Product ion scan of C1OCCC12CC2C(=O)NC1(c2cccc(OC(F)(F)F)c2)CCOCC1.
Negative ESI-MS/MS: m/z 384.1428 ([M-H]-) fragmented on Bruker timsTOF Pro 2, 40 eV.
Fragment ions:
- large [> 30 %]: 84.991
- medium [5–30 %]: 144.082	145.063	174.092
- small [≤ 5 %]: 110.061	145.068
